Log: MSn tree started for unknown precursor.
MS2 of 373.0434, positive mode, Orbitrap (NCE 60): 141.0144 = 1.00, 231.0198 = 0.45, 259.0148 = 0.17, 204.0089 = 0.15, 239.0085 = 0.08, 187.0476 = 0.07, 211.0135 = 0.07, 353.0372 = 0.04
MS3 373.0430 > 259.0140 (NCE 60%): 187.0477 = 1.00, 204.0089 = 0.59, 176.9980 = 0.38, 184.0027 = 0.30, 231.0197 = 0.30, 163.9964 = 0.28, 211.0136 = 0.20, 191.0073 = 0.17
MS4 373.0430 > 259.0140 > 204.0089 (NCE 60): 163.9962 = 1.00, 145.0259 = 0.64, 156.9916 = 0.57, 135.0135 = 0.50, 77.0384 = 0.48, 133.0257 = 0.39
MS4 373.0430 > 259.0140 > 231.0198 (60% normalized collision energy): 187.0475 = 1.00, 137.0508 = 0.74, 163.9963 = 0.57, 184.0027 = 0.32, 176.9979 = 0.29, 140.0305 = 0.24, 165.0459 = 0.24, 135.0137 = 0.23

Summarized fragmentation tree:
C16H10F5N2OS+ -(C3H5F3O)-> C13H5F2N2S+
- The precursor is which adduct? [M+H]+
- Based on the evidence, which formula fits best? C16H9F5N2OS
- Deduced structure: Cc1cc(C(F)(F)F)nc2sc(C(=O)c3ccc(F)cc3F)c(N)c12
